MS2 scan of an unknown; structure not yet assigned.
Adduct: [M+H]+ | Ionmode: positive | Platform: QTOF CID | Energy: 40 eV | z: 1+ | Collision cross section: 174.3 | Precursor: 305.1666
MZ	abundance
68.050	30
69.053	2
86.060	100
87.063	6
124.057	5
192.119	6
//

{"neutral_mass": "304.1587", "precursor_ion": "C17H22FN2O2+", "fragments": "192.119 C12H15FN+; 124.057 C7H7FN+; 86.060 C4H8NO+; 68.050 C4H6N+", "formula": "C17H21FN2O2", "rdbe": "8", "groups": "amide, alcohol, secondary amine, benzene ring, pyrrolidine, aryl fluoride", "smiles": "O=C(C1CC(O)CN1)N1CC2(CCCC2)c2c(F)cccc21", "name": "5-({4'-fluoro-1',2'-dihydrospiro[cyclopentane-1,3'-indol]-1'-yl}carbonyl)pyrrolidin-3-ol"}
